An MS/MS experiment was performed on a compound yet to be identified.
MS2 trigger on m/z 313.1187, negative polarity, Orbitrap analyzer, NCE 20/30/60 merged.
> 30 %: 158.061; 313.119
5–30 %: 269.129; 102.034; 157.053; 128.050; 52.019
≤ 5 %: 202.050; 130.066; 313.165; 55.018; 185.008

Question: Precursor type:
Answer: [M-H]-
Question: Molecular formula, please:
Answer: C17H18N2O4
Question: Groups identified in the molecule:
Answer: carboxylic acid, amide, benzene ring, pyridine, piperidine
Question: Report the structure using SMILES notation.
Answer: Cn1c(C(=O)N2CCCC(C(=O)O)C2)cc(=O)c2ccccc21
